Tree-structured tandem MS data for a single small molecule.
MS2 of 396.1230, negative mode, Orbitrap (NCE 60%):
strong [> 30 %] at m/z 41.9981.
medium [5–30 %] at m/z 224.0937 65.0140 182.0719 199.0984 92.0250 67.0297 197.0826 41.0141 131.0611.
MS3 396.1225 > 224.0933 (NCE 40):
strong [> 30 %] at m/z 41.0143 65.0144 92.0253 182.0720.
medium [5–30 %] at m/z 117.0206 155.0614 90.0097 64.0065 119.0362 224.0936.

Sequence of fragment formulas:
C20H19ClN5O2- -(C8H9ClO2)-> C12H10N5-
{"adduct": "[M-H]-", "formula": "C20H20ClN5O2", "smiles": "NC(=O)c1cnc(NCCc2ccc(O)c(Cl)c2)nc1NCc1ccccc1"}
